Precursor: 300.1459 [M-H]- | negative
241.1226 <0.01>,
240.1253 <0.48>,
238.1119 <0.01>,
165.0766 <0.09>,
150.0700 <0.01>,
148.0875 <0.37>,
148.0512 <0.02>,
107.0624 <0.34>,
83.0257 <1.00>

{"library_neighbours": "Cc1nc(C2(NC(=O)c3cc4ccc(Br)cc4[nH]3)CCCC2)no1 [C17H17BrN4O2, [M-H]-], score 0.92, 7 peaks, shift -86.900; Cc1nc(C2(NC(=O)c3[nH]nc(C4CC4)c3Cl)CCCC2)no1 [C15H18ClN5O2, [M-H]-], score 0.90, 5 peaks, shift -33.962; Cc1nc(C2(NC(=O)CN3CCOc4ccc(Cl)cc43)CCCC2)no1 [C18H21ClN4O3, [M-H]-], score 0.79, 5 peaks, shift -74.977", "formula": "C15H19N5O2", "fragments": "240.1253 C13H14N5-, 148.0875 C8H10N3-, 83.0257 C3H3N2O-", "groups": "amide, pyrazole", "smiles": "Cc1nc(C2(NC(=O)c3cc(C4CC4)[nH]n3)CCCC2)no1", "instrument": "Bruker timsTOF Pro 2", "collision_energy": "40 eV", "ccs": "175.9"}
